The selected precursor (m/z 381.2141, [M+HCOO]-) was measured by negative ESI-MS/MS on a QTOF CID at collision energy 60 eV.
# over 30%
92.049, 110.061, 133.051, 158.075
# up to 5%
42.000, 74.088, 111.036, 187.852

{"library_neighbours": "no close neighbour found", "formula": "C17H28N4O3", "fragments": "110.061 C6H8NO-, 92.049 C6H6N-", "smiles": "CCOC1(C(=O)NCC2CC(c3nncn3C)CC2O)CCCC1"}
